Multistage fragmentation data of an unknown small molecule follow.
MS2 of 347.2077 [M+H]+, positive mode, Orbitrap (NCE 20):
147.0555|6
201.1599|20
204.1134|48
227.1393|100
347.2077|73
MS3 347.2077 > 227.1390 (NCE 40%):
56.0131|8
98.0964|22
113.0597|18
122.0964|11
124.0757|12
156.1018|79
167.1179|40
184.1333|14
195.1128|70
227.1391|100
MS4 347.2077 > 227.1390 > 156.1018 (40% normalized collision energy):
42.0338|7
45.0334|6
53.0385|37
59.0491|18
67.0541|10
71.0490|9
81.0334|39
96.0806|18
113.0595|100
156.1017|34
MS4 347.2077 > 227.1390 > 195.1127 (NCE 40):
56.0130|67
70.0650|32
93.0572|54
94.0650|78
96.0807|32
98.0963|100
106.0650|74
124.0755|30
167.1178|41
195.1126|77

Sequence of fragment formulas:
C18H27N4O3+ -(C7H8N2)-> C11H19N2O3+ -(C3H5NO)-> C8H14NO2+
C18H27N4O3+ -(C7H8N2)-> C11H19N2O3+ -(CH4O)-> C10H15N2O2+
1. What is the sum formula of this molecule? C18H26N4O3
2. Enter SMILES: COC(=O)C1CCN(CCCNC(=O)c2cc3c(ccn3C)[nH]2)CC1
